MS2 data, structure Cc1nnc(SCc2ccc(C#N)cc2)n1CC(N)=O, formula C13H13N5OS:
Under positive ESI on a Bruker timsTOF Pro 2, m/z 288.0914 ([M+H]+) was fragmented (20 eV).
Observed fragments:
low, up to 5% | 231.0705 [C11H11N4S+], 271.0654 [C13H11N4OS+]
mid, 5 to 30% | 155.0156 [C5H5N3OS+]
high, over 30% | 116.0500 [C8H6N+], 172.0421 [C5H8N4OS+], 288.0919 [C13H14N5OS+]
